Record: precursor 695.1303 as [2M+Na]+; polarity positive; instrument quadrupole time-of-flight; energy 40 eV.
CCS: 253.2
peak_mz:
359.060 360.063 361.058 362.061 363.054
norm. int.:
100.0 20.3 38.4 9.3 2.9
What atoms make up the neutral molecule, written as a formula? C16H17ClN2O2S.
